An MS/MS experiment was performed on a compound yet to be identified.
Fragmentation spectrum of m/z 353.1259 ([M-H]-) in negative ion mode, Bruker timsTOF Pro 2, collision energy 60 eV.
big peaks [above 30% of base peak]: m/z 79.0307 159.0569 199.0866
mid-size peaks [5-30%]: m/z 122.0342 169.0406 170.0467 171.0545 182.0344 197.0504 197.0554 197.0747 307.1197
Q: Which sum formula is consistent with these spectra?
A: C18H18N4O4
Q: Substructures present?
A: carboxylic acid, amide, benzene ring, piperidine
Q: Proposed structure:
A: O=C(Nc1cccc(C(=O)N2CCCCC2C(=O)O)c1)c1cnccn1
